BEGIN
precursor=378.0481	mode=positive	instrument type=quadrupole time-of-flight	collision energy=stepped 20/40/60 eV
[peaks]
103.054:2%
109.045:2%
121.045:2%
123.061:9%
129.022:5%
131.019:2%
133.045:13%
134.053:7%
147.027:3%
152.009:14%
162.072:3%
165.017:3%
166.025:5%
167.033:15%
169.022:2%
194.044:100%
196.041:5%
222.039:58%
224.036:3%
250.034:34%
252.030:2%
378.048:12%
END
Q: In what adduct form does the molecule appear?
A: [M+H]+
Q: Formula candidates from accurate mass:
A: C14H16FNO6S2 (+1.4 ppm), C17H13ClFN3O2S (+1.9 ppm), C8H12ClF3N7O3P (+7.5 ppm), C15H13ClN5O3P (-9.6 ppm); 163 CHNOPSFCl formulas within 10 ppm
Q: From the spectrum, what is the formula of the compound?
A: C17H13ClFN3O2S
Q: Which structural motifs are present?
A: amide, benzene ring, pyridine, thiazole, aryl fluoride, aryl chloride
Q: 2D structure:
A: Cc1sc(=O)n(CC(=O)Nc2ccc(Cl)cn2)c1-c1ccc(F)cc1
